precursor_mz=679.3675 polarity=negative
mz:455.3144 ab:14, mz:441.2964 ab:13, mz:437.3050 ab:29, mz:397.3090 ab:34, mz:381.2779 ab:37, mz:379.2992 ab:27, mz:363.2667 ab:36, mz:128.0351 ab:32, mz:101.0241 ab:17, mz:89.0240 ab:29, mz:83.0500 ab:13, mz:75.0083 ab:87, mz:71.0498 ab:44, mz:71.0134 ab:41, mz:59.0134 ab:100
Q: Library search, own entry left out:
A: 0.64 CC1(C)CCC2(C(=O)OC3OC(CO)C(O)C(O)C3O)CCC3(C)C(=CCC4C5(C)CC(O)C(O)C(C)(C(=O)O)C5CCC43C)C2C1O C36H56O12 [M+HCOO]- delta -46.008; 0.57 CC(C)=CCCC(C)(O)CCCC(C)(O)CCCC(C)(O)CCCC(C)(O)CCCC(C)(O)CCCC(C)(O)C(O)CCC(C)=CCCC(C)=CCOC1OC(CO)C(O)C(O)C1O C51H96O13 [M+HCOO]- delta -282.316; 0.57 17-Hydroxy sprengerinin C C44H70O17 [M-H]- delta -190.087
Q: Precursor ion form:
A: [M-H]-
Q: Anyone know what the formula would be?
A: C36H56O12
Q: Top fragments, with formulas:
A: 437.3050 C29H41O3-, 397.3090 C27H41O2-, 381.2779 C26H37O2-, 363.2667 C26H35O-, 75.0083 C2H3O3-, 71.0498 C4H7O-, 71.0134 C3H3O2-, 59.0134 C2H3O2-
Q: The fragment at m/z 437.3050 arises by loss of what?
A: C7H14O9
Q: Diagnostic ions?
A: 59.0134 = acetate or sugar cross-ring ion
Q: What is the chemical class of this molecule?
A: Terpene glycosides
Q: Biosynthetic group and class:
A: Terpenoids > Triterpenoids > Ursane and Taraxastane triterpenoids
Q: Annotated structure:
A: CC1CCC2(C(=O)OC3OC(CO)C(O)C(O)C3O)CCC3(C)C(=CCC4C5(C)CC(O)C(O)C(C)(C(=O)O)C5CCC43C)C2C1(C)O
Q: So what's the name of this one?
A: Suavissimoside R1
Q: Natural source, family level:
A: Rosaceae
Q: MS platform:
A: Orbitrap ID-X
Q: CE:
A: NCE 60
